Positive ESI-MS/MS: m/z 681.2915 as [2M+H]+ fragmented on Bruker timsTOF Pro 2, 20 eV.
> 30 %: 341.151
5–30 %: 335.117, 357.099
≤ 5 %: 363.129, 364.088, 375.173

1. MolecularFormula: C19H20N2O4
2. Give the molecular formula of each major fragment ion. 341.151 C19H21N2O4+
